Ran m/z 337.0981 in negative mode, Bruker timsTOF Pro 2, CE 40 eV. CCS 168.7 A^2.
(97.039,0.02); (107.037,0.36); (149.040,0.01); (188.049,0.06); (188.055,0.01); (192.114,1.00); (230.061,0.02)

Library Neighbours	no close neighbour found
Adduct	[M-H]-
Neutral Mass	338.1049
Candidate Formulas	C12H12F2N8O2 (+0.7 ppm), C14H18N4O4S (+1.5 ppm), C13H23ClN2O4S (-3.9 ppm), C14H19ClN6S (-7.9 ppm); 82 CHNOPSFCl formulas within 10 ppm
Formula	C14H18N4O4S
Precursor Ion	C14H17N4O4S-
Fragments	192.114 C10H14N3O-, 188.049 C6H10N3O2S-
Groups	tertiary amine; sulfonamide; pyridine; piperazine
Smiles	O=S(=O)(Cc1ccon1)N1CCN(Cc2ncccc2O)CC1
